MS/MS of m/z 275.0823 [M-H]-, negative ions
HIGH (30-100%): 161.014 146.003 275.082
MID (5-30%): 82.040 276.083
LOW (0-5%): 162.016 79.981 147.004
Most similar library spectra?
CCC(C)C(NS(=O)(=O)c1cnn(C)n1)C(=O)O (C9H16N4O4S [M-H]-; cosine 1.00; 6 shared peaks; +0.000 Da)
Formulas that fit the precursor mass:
C14H16ClF3 (+1.1 ppm), C9H16N4O4S (+1.3 ppm), C8H14FN6O2P (-1.5 ppm), C8H19F2N2O2PS (+8.3 ppm), C9H16F4N2OS (-8.6 ppm); 36 CHNOPSFCl formulas within 10 ppm
Which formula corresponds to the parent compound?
C9H16N4O4S
Precursor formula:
C9H15N4O4S-
Determine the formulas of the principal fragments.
161.014 C3H5N4O2S-, 146.003 C3H4N3O2S-, 82.040 C3H4N3-
Assigned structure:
CC(C)CC(NS(=O)(=O)c1cnn(C)n1)C(=O)O
MS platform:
Bruker timsTOF Pro 2
Collision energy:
20 eV
Collision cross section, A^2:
169.3
